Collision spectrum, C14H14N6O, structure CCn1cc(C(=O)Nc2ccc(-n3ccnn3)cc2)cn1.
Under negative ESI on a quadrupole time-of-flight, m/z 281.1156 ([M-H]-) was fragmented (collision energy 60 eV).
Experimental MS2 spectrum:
117.0469,100%
130.0546,96%
157.0409,30%
179.0474,12%
91.0427,10% "C6H5N-"
95.0641,7% "C5H7N2-"
67.0298,6% "C3H3N2-"
114.0369,5%
141.0479,4%
Collision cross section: 172.8
